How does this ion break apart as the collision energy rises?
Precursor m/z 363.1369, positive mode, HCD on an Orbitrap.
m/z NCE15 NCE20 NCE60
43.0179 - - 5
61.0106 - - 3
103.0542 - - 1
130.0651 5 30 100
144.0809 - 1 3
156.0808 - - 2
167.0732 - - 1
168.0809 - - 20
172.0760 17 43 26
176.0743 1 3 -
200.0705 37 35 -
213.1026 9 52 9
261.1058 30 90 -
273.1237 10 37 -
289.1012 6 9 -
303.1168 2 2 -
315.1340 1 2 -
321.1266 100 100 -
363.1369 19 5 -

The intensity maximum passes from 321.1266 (C16H21N2O3S+) at low energy to 130.0651 (C9H8N+) at high energy.
{"adduct": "[M+H]+", "formula": "C18H22N2O4S", "smiles": "COC(=O)C(CCSC)NC(=O)Cn1cc(C(C)=O)c2ccccc21"}
